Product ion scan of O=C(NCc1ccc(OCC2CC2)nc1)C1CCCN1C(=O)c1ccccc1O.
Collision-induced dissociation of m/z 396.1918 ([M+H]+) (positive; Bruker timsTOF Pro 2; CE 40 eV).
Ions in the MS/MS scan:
strong (>30%): 70.065 [C4H8N+] 108.045 [C6H6NO+] 121.029 [C7H5O2+] 162.092 [C10H12NO+] 190.087 [C11H12NO2+]
medium (5-30%): 115.087 [C5H11N2O+] 125.072 [C6H9N2O+] 218.082 [C12H12NO3+] 222.123 [C11H16N3O2+]
weak (<5%): 80.050 [C5H6N+] 175.076 [C11H11O2+] 179.118 [C10H15N2O+]
CCS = 191.4
